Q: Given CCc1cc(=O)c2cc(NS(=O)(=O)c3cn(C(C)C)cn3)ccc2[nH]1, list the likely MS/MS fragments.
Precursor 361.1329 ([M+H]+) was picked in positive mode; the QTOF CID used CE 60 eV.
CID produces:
strong (>30%): 145.0768 161.0844 187.0876 188.0953
medium (5-30%): 132.0743 133.0529 146.0608 159.0924 160.0637 160.1000 172.0638 173.0712
weak (<5%): 104.0500 106.0655 117.0579 118.0652 128.0499 131.0609 144.0756 159.0559
CCS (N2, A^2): 190.5
